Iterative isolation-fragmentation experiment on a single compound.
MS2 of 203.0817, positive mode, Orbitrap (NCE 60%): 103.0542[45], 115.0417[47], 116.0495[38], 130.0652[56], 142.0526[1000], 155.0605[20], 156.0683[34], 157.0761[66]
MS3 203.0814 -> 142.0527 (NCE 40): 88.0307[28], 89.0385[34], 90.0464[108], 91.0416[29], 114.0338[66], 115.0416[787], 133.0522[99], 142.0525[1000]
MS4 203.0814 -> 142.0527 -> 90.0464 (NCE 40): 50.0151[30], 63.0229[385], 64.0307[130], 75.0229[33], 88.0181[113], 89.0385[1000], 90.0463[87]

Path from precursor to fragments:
C11H11N2O2+ -(C2H5O2)-> C9H6N2+ -(C2N2)-> C7H6+
{"adduct": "[M+H]+", "formula": "C11H10N2O2", "smiles": "n1c(-c2ccccc2)cn(C)c1C(=O)O"}
